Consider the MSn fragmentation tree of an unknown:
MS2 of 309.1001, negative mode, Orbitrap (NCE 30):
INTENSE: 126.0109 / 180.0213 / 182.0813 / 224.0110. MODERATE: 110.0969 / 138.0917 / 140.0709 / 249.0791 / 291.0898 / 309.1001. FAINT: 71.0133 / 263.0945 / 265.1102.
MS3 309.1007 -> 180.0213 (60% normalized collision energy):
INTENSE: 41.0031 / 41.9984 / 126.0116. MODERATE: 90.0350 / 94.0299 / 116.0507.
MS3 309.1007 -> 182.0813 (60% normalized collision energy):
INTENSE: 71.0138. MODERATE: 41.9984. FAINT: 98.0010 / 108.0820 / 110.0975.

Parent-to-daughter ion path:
C15H18ClN2O3- -(C6H11NO2)-> C9H7ClNO-
C15H18ClN2O3- -(C6H6ClN)-> C9H12NO3-
{"adduct": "[M-H]-", "formula": "C15H19ClN2O3", "smiles": "O=C(CC(NC1CCCC1)C(=O)O)Nc1cccc(Cl)c1"}
